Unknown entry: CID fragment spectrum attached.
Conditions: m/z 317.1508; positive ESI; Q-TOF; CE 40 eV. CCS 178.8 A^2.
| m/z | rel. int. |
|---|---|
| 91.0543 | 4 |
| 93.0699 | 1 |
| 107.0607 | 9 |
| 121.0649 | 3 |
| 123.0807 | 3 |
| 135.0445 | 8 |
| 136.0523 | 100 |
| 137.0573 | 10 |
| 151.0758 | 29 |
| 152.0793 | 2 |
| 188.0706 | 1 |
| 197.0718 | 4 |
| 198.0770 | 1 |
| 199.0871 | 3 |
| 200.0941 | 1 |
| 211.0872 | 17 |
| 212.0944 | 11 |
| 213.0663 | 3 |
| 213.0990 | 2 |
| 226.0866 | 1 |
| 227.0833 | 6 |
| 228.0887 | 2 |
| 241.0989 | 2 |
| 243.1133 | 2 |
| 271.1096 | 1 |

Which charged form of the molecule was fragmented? [M+H]+. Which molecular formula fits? C17H20N2O4. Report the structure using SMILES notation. c1(NCc2cccc(OC)c2OC)ccc(C(=O)OCC)nc1.
